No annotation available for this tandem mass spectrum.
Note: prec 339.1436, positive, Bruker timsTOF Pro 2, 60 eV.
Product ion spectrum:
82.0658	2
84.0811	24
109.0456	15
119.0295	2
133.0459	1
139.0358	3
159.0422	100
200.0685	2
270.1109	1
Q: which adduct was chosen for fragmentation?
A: [M+H]+
Q: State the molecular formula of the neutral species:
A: C16H17F3N4O
Q: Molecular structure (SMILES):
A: O=C(Cc1cccc(C(F)(F)F)c1)N1CCCC1Cn1ccnn1
